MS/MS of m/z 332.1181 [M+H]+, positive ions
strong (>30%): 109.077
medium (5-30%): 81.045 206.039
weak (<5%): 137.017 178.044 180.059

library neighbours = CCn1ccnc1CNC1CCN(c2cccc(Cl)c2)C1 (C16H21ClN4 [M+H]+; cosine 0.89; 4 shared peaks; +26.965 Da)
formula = C15H17N5O2S
fragments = 206.039 C9H8N3OS+; 180.059 C8H10N3S+; 178.044 C8H8N3S+; 109.077 C6H9N2+; 81.045 C4H5N2+
groups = ester; pyrazole; thiazole
smiles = Cc1nc(-c2cnn(C)c2)sc1C(=O)OCCCn1cccn1
instrument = Bruker timsTOF Pro 2
collision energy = 20/40/60 eV combined
ccs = 176.2
